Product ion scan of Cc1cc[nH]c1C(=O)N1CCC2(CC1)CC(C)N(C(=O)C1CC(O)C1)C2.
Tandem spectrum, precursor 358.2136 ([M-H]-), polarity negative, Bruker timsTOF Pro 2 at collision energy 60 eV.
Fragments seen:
strong (>30%): 80.050 123.056
medium (5-30%): 260.177 207.150 258.161 105.045 314.188 231.148
weak (<5%): 108.045 97.028 96.044 149.072 83.050 92.050
